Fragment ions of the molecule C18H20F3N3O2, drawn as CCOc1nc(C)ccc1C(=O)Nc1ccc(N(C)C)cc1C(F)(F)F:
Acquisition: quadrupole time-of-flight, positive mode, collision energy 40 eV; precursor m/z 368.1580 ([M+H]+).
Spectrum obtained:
MINOR, <5%: m/z 108.045 [C6H6NO+], 252.114 [C15H14N3O+], 322.118 [C16H15F3N3O+], 325.103 [C15H14F3N3O2+]
MODERATE, 5-30%: m/z 190.072 [C8H9F3N2+], 300.115 [C16H15FN3O2+]
MAJOR, >30%: m/z 136.040 [C7H6NO2+], 164.071 [C9H10NO2+]
Ion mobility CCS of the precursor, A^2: 190.7
